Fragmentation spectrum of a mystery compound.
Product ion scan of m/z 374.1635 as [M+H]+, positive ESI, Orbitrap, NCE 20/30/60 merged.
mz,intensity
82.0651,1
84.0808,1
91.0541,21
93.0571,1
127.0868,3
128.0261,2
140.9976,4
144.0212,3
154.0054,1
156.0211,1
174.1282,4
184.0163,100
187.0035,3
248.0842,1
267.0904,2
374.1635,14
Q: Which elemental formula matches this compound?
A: C20H24ClN3O2
Q: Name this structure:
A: Clebopride
Q: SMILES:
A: COc1cc(N)c(Cl)cc1C(=O)NC1CCN(Cc2ccccc2)CC1
